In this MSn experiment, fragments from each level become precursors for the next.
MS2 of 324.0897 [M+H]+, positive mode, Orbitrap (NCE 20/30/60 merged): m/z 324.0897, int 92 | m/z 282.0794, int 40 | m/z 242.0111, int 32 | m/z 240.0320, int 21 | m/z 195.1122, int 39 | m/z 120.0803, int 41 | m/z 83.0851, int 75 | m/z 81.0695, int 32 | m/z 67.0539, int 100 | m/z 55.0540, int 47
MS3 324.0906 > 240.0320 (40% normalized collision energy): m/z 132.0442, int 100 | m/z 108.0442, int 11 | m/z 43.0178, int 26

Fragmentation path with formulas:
C15H18NO5S+ -(C5H8O)-> C10H10NO4S+
formula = C15H17NO5S
smiles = O=S(C)(=O)c1cc(NC(=O)CC2C=CCC2)cc(C(=O)O)c1
